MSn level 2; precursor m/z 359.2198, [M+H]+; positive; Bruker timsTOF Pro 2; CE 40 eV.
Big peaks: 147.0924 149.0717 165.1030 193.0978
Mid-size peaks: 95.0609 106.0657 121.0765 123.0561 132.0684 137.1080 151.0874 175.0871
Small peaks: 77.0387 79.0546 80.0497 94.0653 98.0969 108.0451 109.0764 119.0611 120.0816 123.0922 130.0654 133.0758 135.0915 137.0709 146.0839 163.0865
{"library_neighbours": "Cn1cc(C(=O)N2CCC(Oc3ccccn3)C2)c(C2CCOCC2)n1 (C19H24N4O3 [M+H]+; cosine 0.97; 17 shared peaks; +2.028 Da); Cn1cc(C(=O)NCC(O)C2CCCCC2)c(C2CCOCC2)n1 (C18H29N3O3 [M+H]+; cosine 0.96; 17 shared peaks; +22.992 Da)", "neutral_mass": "358.2117", "formula": "C18H26N6O2", "fragments": "193.0978 C10H13N2O2+, 165.1030 C9H13N2O+, 149.0717 C8H9N2O+, 147.0924 C9H11N2+, 137.1080 C8H13N2+", "smiles": "Cn1cc(C(=O)N2CCCC(Cn3ccnn3)C2)c(C2CCOCC2)n1", "name": "1-[1-methyl-3-(oxan-4-yl)-1H-pyrazole-4-carbonyl]-3-[(1H-1,2,3-triazol-1-yl)methyl]piperidine"}
